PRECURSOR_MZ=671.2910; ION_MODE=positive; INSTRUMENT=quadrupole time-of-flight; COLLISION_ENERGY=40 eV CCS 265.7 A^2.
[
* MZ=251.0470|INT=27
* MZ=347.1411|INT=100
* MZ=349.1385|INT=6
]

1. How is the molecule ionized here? [2M+Na]+
2. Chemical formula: C16H24N2O3S
